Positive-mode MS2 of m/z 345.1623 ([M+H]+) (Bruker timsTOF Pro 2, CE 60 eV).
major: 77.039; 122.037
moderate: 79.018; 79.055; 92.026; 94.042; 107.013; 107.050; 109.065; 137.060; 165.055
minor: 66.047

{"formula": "C19H21FN2O3", "fragments": "165.055 C9H9O3+; 137.060 C8H9O2+; 122.037 C7H6O2+; 109.065 C7H9O+; 107.050 C7H7O+; 94.042 C6H6O+; 92.026 C6H4O+; 77.039 C6H5+", "smiles": "COc1cc(OC)cc(C(=O)Nc2c(F)cccc2N2CCCC2)c1"}
